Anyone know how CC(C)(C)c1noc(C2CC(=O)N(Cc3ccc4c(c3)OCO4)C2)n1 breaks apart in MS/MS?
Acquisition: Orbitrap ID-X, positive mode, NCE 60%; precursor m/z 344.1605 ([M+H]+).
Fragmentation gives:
- s (> 30 %): 135.0437
- m (5–30 %): 79.0538 57.0696
- w (≤ 5 %): 105.0331 95.0488
